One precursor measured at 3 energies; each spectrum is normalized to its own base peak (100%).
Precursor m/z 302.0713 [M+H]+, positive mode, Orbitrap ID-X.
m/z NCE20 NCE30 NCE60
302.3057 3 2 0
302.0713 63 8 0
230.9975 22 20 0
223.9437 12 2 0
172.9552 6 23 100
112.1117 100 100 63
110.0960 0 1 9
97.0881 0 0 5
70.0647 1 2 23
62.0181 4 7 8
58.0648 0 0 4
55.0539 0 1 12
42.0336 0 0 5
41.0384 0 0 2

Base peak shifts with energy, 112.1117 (C7H14N+) first, then 172.9552 (C7H3Cl2O+) at the top of the ramp.
1. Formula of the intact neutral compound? C14H17Cl2NO2
2. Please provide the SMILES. c1(Cl)cc(Cl)ccc1C(=O)OC(C)CN1CCCC1
